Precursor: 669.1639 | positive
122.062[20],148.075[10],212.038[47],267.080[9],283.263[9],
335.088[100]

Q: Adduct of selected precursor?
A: [2M+H]+
Q: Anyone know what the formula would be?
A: C13H16F2N2O4S
Q: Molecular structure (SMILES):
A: C(C)(=O)N(C)c1ccc(S(=O)(=O)N2CC(OC(F)F)C2)cc1
Q: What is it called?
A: N-(4-{[3-(difluoromethoxy)azetidin-1-yl]sulfonyl}phenyl)-N-methylacetamide
Q: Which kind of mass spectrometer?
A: Bruker timsTOF Pro 2
Q: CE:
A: 40 eV
